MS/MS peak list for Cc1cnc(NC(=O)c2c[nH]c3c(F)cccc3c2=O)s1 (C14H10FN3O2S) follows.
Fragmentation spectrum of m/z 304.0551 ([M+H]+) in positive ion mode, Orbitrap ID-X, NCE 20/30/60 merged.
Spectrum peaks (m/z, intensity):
73.0105	7
115.0323	100 = C4H7N2S+
134.0400	7 = C8H5FN+
146.0401	5 = C9H5FN+
162.0350	13 = C9H5FNO+
190.0300	7 = C10H5FNO2+
208.0405	50
304.0551	57 = C14H11FN3O2S+
